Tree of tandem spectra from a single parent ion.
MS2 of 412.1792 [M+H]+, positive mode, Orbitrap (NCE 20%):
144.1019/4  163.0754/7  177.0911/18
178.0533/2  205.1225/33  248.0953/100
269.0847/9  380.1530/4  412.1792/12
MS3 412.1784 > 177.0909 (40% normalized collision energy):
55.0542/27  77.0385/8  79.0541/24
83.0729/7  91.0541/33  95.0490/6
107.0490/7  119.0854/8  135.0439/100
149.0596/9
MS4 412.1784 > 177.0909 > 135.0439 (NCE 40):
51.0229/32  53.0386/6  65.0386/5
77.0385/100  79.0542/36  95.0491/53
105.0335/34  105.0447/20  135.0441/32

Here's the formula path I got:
C20H30NO6S+ -(C9H17NO4S)-> C11H13O2+ -(C3H6)-> C8H7O2+
Write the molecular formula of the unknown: C20H29NO6S
Structure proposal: COC(=O)C1CCN(S(=O)(=O)CCCOc2cccc3c2OC(C)(C)C3)CC1
